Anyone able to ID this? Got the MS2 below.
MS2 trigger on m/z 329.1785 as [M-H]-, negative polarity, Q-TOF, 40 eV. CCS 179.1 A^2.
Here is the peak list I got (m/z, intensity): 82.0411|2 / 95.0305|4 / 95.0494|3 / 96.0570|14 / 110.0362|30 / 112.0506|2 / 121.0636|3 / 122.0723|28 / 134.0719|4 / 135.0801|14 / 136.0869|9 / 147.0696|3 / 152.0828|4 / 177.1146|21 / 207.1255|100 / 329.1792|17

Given [M-H]-, one obtains M = 329.1785 + 1.0073 = 330.1858 Da.
Mass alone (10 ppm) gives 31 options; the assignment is C18H23FN4O, error +0.6 ppm, RDBE 9.
Diagnostic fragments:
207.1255 C10H15N4O-, loss of C8H7F
177.1146 C9H13N4-, loss of C9H9FO
136.0869 C7H10N3-, loss of C11H12FNO
135.0801 C9H11O-, loss of C9H11FN4
122.0723 C6H8N3-, loss of C12H14FNO
110.0362 C4H4N3O-, loss of C14H18FN
96.0570 C4H6N3-, loss of C14H16FNO
Pieces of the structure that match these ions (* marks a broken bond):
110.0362 *OC(*)c1nnc(C)[nH]1
96.0570 *C(*)c1nnc(C)[nH]1
We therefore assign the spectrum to Cc1nnc(C2OCCC2CNC2CC(c3ccccc3F)C2)[nH]1, a compound of formula C18H23FN4O.
